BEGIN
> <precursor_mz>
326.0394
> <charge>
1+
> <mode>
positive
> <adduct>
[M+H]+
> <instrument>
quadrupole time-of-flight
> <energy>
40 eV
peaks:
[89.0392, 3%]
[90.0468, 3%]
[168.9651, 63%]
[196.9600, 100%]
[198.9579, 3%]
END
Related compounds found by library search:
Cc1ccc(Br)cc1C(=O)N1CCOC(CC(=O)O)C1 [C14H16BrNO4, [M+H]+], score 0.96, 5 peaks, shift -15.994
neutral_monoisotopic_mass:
325.0314
What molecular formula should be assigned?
C14H16BrNO3
Which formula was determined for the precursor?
C14H17BrNO3+
Resolved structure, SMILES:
Cc1c(Br)cccc1C(=O)N1CCCC(C(=O)O)C1
